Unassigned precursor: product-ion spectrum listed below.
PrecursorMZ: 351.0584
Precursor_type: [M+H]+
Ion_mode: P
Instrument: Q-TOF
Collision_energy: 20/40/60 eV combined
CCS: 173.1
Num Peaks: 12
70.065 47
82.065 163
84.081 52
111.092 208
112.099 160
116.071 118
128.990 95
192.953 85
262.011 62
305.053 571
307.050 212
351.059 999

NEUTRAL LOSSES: CH2O2 (formic acid (or H2O + CO)) to 305.053
FORMULA: C13H16ClFN2O4S
SMILES: O=C(O)CN1CCCN(S(=O)(=O)c2cccc(Cl)c2F)CC1
